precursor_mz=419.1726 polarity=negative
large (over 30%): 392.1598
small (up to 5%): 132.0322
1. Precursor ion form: [M-H]-
2. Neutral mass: 420.1798
3. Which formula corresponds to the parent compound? C23H24N4O4
4. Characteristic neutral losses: CHN (hydrogen cyanide) to 392.1598
5. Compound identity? brensocatib
6. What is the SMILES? c1cc2oc(=O)n(C)c2cc1-c1ccc(CC(C#N)NC(=O)C2CNCCCO2)cc1
7. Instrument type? Orbitrap ID-X
8. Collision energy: NCE 20
